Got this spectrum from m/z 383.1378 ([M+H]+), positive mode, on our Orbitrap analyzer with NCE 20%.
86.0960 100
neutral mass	382.1309
candidate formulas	C19H19ClN6O (-1.0 ppm), C16H28ClFN2OS2 (-2.7 ppm), C20H14N8O (+3.8 ppm), C12H15F5N8O (+4.3 ppm); 67 CHNOPSFCl formulas within 5 ppm
formula	C19H19ClN6O
precursor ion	C19H20ClN6O+
fragments	86.0960 C5H12N+
class	Isoquinolines and derivatives
smiles	CC(CN(C)C)Oc1nc(Nc2cc3cccc(Cl)c3cn2)cnc1C#N
